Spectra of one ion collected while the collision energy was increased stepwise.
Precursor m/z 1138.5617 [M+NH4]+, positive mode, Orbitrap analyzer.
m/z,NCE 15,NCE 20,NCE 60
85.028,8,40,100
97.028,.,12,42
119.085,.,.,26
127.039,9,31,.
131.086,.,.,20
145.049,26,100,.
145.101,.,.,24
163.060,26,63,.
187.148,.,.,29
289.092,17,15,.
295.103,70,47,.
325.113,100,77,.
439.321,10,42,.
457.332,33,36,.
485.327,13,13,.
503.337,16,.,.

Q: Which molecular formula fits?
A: C53H84O25
Q: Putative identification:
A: Saponarioside G
Q: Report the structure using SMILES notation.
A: CC1(C)CCC2(C(=O)OC3OC(COC4OC(CO)C(O)C(O)C4O)C(O)C(OC4OC(CO)C(O)C(O)C4O)C3O)C(O)CC3(C)C(=CCC4C5(C)CCC(OC6OCC(O)C(O)C6O)C(C)(C(=O)O)C5CCC43C)C2C1
Q: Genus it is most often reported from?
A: Saponaria
